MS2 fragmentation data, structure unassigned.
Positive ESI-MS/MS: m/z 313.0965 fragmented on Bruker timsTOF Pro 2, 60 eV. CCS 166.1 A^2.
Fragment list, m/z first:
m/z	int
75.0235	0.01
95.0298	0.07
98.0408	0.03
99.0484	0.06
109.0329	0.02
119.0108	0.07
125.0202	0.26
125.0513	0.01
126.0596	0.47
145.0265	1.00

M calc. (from [M+H]+): 313.0965 - 1.0073 = 312.0892 Da
57 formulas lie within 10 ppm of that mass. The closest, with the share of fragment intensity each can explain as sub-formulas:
C10H10F2N8O2 -0.8 ppm, 100%
C12H13F5N2O2 -1.6 ppm, 100%
C15H12F4N2O +2.1 ppm, 100%
C13H9FN8O +2.8 ppm, 100%
C18H11F3N2 +5.7 ppm, 100%
Both C15H12F4N2O and C18H11F3N2 account for the product ions equally. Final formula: C15H12F4N2O (+2.1 ppm, RDBE 9).
Identify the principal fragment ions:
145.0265 C7H4F3+, loss of C8H9FN2O
125.0202 C7H3F2+, loss of C8H10F2N2O
The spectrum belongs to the C15H12F4N2O compound c1cc(F)c(NC(C)=O)cc1NCc1cc(F)c(F)cc1F.
